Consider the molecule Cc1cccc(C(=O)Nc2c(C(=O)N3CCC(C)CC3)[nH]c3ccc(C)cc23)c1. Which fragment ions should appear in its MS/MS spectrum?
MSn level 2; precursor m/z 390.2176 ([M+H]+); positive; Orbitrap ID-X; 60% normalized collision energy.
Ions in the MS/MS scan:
119.049 : 100 = C8H7O+, 100.112 : 64 = C6H14N+, 199.050 : 63 = C11H7N2O2+, 143.060 : 16 = C9H7N2+, 291.114 : 15 = C18H15N2O2+, 109.064 : 11 = C7H9O+, 263.118 : 10 = C17H15N2O+, 91.054 : 10 = C7H7+, 55.054 : 3 = C4H7+, 264.102 : 3, 248.094 : 2 = C16H12N2O+
